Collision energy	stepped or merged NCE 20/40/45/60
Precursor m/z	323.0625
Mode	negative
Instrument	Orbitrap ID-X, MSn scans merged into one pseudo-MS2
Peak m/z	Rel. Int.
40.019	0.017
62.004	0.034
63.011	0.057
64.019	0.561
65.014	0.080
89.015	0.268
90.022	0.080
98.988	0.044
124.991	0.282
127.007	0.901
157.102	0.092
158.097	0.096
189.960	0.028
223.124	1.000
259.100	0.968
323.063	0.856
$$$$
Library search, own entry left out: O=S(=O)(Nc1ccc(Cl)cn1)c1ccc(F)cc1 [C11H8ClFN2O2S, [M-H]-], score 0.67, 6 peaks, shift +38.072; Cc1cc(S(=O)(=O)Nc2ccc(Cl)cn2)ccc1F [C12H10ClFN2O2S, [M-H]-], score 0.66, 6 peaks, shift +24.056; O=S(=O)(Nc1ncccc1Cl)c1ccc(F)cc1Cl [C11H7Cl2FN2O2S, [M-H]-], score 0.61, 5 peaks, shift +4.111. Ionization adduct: [M-H]-. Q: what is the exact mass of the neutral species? 324.0699. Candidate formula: C15H17ClN2O2S. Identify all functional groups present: sulfonamide, benzene ring, pyridine, aryl chloride. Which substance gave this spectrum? N-(5-chloro-2-pyridinyl)-2,3,5,6-tetramethylbenzenesulfonamide. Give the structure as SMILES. Cc1cc(C)c(C)c(S(=O)(=O)Nc2ccc(Cl)cn2)c1C.
